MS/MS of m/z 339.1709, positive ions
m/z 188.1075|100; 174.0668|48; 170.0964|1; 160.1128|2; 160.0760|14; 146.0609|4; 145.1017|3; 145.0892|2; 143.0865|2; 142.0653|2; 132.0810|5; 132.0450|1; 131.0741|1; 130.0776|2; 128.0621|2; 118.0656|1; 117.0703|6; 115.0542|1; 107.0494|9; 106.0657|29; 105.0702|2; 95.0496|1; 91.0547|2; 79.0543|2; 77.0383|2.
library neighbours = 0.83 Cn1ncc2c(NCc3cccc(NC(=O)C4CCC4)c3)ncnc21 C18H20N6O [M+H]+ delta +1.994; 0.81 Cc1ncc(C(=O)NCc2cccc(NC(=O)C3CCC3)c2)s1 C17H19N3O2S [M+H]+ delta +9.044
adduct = [M+H]+
neutral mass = 338.1630
candidate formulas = C13H28ClN4O2P (-0.6 ppm), C20H22N2O3 (+1.7 ppm), C10H20F2N8O3 (+2.9 ppm), C14H24F2N2O5 (-5.0 ppm), C13H19FN8O2 (+6.3 ppm); 44 CHNOPSFCl formulas within 10 ppm
formula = C20H22N2O3
groups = amide; phenol; benzene ring
smiles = O=C(Cc1ccccc1O)NCc1cccc(NC(=O)C2CCC2)c1
instrument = Bruker timsTOF Pro 2
collision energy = 40 eV
ccs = 182.1
